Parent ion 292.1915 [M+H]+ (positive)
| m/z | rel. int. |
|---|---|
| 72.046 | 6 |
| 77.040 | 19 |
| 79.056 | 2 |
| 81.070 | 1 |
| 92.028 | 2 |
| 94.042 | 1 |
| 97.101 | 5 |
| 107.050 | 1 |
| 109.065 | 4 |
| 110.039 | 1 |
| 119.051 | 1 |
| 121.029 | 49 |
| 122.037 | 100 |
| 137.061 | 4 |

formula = C17H25NO3
smiles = COc1ccccc1OCCC(=O)NC1CCCCC1C
name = 3-(2-methoxyphenoxy)-N-(2-methylcyclohexyl)propanamide
instrument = Bruker timsTOF Pro 2
collision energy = 60 eV
ccs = 172.8
